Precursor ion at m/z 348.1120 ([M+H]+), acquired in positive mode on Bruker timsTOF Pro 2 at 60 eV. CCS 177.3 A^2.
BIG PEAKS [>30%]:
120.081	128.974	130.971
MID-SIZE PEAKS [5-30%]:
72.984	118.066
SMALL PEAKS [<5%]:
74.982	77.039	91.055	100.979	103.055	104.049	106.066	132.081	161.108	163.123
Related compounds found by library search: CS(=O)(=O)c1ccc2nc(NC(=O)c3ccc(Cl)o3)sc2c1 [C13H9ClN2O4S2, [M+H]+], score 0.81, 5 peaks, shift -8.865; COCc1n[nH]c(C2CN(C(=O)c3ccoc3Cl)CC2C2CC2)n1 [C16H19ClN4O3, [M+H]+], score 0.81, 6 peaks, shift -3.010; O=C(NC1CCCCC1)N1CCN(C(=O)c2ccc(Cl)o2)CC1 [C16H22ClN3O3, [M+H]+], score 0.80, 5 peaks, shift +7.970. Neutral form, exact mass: 347.1037. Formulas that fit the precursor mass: C15H14F5N3O (-2.8 ppm), C17H18ClN3O3 (+3.0 ppm), C14H19ClF5NO (-8.1 ppm), C17H15F2N3O3 (-9.9 ppm); 83 CHNOPSFCl formulas within 10 ppm. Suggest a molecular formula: C17H18ClN3O3. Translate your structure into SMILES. O=C(NCC(=O)N1CCN(c2ccccc2)CC1)c1ccc(Cl)o1. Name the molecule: 5-chloro-N-[2-oxo-2-(4-phenylpiperazin-1-yl)ethyl]furan-2-carboxamide.
